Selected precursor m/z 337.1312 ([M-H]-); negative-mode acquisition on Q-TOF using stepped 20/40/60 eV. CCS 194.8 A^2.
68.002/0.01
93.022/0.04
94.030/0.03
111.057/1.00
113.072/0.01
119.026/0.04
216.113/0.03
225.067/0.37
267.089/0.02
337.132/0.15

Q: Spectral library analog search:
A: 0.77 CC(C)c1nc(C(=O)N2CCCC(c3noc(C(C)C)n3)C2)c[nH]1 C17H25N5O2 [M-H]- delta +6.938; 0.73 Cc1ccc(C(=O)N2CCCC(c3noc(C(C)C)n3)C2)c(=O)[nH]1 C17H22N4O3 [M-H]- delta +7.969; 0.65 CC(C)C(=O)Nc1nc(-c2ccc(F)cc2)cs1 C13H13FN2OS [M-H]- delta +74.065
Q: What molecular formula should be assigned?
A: C18H18N4O3
Q: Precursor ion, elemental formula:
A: C18H17N4O3-
Q: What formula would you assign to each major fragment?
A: 225.067 C13H9N2O2-, 119.026 C6H3N2O-, 111.057 C5H7N2O-
Q: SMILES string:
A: CCCc1nc(C(NC(=O)c2ccc(O)nc2)c2ccccc2)no1
Q: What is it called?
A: 6-hydroxy-N-[phenyl(5-propyl-1,2,4-oxadiazol-3-yl)methyl]pyridine-3-carboxamide
